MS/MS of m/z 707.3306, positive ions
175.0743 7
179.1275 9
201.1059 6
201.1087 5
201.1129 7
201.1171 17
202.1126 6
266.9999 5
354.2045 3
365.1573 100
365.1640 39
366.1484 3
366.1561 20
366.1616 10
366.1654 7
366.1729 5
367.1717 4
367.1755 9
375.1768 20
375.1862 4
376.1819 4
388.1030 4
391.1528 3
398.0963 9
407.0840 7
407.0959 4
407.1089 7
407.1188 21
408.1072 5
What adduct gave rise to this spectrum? [2M+Na]+. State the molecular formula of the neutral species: C18H22N4O3. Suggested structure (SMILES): C1(=O)COCC(C(=O)NC(C)Cn2cccn2)N1Cc1ccccc1. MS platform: Bruker timsTOF Pro 2. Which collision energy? 60 eV. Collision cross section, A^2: 255.9.
